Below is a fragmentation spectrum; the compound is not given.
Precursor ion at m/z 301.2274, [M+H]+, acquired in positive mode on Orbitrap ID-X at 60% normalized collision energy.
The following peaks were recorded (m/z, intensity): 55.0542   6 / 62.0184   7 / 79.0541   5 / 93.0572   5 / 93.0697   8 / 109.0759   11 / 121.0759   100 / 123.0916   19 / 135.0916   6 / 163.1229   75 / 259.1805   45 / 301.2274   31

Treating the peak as [M+H]+ leaves a neutral of 301.2274 - 1.0073 = 300.2201 Da.
5 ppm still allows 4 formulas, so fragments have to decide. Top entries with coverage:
C19H28N2O -0.1 ppm, 98%
C9H26F2N8O +1.2 ppm, 44%
C16H29FN2O2 -3.9 ppm, 18%
Consensus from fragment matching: C19H28N2O (-0.1 ppm error, RDBE 7).
Peak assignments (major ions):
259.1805 C16H23N2O+, loss of C3H6
163.1229 C10H15N2+, loss of C9H14O
135.0916 C8H11N2+, loss of C11H18O
121.0759 C7H9N2+, loss of C12H20O
93.0697 C7H9+, loss of C12H20N2O
93.0572 C6H7N+, loss of C13H22NO
79.0541 C6H7+, loss of C13H22N2O
55.0542 C4H7+, loss of C15H22N2O
Everything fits O=C(CCC1CCCCC1)Nc1cccc(N2CCCC2)c1, a C19H28N2O molecule.
